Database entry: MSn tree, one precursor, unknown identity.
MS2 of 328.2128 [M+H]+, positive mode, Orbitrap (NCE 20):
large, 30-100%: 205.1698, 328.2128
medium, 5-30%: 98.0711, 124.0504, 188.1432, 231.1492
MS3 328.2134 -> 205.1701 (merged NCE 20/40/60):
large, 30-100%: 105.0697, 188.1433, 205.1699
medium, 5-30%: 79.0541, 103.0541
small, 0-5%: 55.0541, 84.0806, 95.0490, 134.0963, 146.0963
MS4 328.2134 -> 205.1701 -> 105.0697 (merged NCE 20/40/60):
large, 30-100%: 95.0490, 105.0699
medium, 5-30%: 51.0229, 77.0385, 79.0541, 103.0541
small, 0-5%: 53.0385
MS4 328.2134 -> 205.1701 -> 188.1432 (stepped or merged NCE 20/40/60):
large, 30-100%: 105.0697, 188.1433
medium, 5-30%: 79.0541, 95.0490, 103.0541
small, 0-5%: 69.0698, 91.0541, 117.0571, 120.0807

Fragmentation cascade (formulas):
C18H26N5O+ -(C5H5N3O)-> C13H21N2+ -(C5H12N2)-> C8H9+
C18H26N5O+ -(C5H5N3O)-> C13H21N2+ -(H3N)-> C13H18N+
Question: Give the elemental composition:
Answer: C18H25N5O
Question: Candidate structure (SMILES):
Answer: Cn1ccc(NC(=O)NC2CCN(CCc3ccccc3)CC2)n1
